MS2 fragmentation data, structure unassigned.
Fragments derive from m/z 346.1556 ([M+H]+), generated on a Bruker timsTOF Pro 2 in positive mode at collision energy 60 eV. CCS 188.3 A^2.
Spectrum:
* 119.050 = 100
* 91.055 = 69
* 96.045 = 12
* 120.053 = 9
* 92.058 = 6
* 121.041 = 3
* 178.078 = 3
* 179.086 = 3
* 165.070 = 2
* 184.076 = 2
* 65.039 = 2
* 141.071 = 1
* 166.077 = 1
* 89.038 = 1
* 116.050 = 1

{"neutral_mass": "345.1477", "precursor_ion": "C21H20N3O2+", "fragments": "121.041 C6H5N2O+; 119.050 C8H7O+; 91.055 C7H7+", "diagnostic_ions": "91.055 = benzyl/tropylium", "formula": "C21H19N3O2", "rdbe": "14", "groups": "amide, benzene ring, pyridine", "smiles": "Cc1ccccc1C(=O)NCc1cccc(C(=O)Nc2ccncc2)c1"}
